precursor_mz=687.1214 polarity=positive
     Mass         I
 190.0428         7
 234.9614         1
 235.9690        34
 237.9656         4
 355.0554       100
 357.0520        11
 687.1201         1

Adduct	[2M+Na]+
Neutral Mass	332.0653
Formula	C16H16N2O2S2
Smiles	n1oc(-c2ccsc2)nc1CS(=O)Cc1cc(C)ccc1C
Instrument	Bruker timsTOF Pro 2
Collision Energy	20/40/60 eV combined
Ccs	255.1
